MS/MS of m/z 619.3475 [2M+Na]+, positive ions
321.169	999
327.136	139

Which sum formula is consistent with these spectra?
C17H22N4O
What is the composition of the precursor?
C34H44N8NaO2+
Instrument:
Bruker timsTOF Pro 2
Collision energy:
stepped 20/40/60 eV
Collision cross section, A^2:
245.4
